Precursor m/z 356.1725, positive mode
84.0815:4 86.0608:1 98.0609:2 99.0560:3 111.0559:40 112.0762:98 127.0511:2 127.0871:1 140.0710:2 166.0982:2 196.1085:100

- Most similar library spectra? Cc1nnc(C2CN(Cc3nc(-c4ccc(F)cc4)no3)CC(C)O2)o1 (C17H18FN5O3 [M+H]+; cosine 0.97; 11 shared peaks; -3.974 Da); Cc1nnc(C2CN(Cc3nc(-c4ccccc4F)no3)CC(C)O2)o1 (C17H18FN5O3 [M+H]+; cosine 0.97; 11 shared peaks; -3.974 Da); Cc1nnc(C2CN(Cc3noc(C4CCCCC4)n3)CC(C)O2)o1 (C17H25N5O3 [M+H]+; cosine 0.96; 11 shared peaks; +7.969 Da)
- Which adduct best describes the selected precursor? [M+H]+
- From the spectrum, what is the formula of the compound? C18H21N5O3
- Which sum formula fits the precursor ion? C18H22N5O3+
- What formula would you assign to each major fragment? 196.1085 C9H14N3O2+, 112.0762 C6H10NO+, 111.0559 C5H7N2O+, 99.0560 C4H7N2O+, 84.0815 C5H10N+
- Double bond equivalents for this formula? 11
- SMILES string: Cc1nnc(C2CN(Cc3nc(Cc4ccccc4)no3)CC(C)O2)o1
- Instrument: Bruker timsTOF Pro 2
- CE: 40 eV
- Collision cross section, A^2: 175.6
